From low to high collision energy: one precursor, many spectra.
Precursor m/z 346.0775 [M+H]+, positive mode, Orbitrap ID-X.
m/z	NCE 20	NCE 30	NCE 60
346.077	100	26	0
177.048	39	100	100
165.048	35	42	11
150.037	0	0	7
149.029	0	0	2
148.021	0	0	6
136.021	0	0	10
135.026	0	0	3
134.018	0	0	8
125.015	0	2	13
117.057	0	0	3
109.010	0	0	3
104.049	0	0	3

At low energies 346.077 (C17H17ClN3OS+) dominates the spectrum; 177.048 (C9H9N2S+) does so at high energies.
fragments	177.048 C9H9N2S+, 165.048 C8H9N2S+, 125.015 C7H6Cl+
formula	C17H16ClN3OS
smiles	n1c(-c2cccs2)cc(CNC(=O)Cc2ccccc2Cl)n1C
